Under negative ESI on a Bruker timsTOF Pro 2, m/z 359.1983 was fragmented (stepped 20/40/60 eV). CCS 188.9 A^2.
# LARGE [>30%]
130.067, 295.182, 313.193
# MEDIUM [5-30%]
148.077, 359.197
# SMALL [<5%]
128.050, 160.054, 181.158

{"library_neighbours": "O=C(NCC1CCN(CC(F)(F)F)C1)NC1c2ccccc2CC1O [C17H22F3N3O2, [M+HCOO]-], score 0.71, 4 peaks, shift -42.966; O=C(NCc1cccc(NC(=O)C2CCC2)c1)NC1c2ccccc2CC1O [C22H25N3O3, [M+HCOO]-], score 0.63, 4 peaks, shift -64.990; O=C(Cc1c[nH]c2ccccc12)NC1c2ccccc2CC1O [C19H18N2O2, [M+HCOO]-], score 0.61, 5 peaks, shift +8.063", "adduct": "[M+HCOO]-", "formula": "C19H26N2O2", "fragments": "313.193 C19H25N2O2-, 295.182 C19H23N2O-, 148.077 C9H10NO-, 130.067 C9H8N-", "groups": "alcohol, urea, benzene ring", "smiles": "C(CC1=CCCCCC1)NC(=O)NC1c2ccccc2CC1O"}
